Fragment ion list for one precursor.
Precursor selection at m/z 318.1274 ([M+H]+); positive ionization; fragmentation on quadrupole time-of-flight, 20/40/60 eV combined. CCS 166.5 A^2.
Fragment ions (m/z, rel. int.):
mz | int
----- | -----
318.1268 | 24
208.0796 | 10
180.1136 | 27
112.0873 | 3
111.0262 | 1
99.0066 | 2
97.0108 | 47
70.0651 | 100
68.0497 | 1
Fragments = 208.0796 C11H14NOS+; 180.1136 C9H14N3O+; 97.0108 C5H5S+; 70.0651 C4H8N+
Diagnostic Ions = 70.0651 = pyrrolinium (proline/pyrrolidine immonium)
Formula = C16H19N3O2S
Smiles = O=C(CCc1cccs1)N1CCCC1c1noc(C2CC2)n1
Name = 1-[2-(5-cyclopropyl-1,2,4-oxadiazol-3-yl)pyrrolidin-1-yl]-3-(thiophen-2-yl)propan-1-one
